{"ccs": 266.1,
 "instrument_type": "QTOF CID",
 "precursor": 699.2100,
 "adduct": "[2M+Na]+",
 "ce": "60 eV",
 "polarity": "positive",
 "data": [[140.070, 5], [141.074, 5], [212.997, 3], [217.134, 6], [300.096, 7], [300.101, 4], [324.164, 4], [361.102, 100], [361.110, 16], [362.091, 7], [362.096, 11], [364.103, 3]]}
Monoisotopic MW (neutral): 338.1100
Predicted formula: C16H19FN2O3S
Which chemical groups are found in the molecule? nitrile; sulfonamide; benzene ring; piperidine; aryl fluoride
Propose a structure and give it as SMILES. N#Cc1cc(F)ccc1S(=O)(=O)N1CCC(OC2CCC2)CC1
